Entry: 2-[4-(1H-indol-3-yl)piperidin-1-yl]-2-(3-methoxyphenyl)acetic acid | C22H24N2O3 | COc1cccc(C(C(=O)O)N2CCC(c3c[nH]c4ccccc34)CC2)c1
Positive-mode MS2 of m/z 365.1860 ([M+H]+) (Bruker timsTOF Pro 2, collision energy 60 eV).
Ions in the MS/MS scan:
High [> 30 %]: 94.0419, 109.0654 | Mid [5–30 %]: 77.0390, 82.0655, 130.0659, 137.0605, 144.0814, 156.0815
CCS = 195.1
